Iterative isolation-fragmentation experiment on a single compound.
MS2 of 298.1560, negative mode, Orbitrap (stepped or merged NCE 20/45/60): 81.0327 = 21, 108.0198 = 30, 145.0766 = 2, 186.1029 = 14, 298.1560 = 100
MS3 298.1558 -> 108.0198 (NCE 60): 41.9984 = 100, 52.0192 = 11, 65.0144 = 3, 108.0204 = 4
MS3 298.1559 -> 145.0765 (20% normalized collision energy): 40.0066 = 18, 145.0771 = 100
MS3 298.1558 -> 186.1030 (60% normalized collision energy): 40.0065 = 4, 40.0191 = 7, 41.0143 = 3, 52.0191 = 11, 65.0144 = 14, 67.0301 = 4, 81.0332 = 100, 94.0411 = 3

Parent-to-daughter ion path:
C17H20N3O2- -(C13H18O)-> C4H2N3O-
C17H20N3O2- -(C6H8O2)-> C11H12N3-
adduct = [M-H]-
formula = C17H21N3O2
smiles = Cc1cccc(Cn2nccc2NC(=O)C2CCOCC2)c1
